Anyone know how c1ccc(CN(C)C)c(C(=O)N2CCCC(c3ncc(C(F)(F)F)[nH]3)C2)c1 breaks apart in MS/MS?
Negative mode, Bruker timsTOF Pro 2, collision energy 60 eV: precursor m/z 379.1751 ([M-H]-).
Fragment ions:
MAJOR (>30%): 216.075 [C9H9F3N3-]
MODERATE (5-30%): 149.051 [C8H6FN2-],161.034 [C6H4F3N2-],174.041 [C7H5F3N2-],218.092 [C9H11F3N3-]
MINOR (<5%): 196.067
CCS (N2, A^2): 196.9
